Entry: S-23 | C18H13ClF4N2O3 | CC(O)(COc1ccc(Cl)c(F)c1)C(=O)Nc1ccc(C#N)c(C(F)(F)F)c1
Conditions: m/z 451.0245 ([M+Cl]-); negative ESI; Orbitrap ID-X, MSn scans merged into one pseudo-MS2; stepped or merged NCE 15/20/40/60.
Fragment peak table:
strong at m/z 144.9859 [C6H3ClFO-]; 415.0458 [C18H12ClF4N2O3-].
medium at m/z 185.0330 [C8H4F3N2-]; 241.0586.
weak at m/z 57.0342 [C3H5O-]; 89.0031 [C6HO-]; 269.0532.
